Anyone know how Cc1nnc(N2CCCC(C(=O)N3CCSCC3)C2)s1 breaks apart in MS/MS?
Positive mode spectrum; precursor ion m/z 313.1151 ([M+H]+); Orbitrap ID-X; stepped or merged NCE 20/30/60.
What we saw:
	(42.0336,67)
	(53.0383,71)
	(67.0538,176)
	(94.0648,238)
	(99.0008,48)
	(117.0114,183)
	(128.0273,21)
	(154.0430,23)
	(192.0589,65)
	(210.0696,1000)
	(313.1153,615)
